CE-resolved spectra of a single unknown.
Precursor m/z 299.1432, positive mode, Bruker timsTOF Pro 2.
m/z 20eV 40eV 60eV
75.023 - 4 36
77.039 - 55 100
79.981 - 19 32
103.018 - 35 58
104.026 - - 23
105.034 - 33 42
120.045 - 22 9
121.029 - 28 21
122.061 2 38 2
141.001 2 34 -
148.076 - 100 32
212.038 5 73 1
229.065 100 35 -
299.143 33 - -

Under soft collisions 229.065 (C9H13N2O3S+) leads; under hard collisions 77.039 (C6H5+) leads.
1. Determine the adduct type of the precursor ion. [M+H]+
2. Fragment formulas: 229.065 C9H13N2O3S+, 212.038 C9H10NO3S+, 141.001 C6H5O2S+, 122.061 C7H8NO+, 120.045 C7H6NO+, 105.034 C7H5O+, 104.026 C7H4O+, 103.018 C7H3O+
3. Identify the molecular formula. C14H22N2O3S
4. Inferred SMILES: c1cc(C(=O)NC(CC)CC)ccc1S(=O)(=O)NCC
